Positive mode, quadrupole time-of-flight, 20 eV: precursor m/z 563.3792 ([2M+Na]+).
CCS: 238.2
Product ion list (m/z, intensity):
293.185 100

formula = C14H26N2O3
